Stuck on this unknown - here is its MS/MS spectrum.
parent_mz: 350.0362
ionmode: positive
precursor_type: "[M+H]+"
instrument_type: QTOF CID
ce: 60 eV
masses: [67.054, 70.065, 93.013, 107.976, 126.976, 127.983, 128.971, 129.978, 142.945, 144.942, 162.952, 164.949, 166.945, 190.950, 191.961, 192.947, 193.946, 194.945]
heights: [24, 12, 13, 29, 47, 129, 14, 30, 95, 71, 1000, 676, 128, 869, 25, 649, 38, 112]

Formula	C14H14Cl2FNO4
Smiles	C(C(=O)O)N(C(=O)c1cc(F)c(Cl)cc1Cl)C1CCOCC1
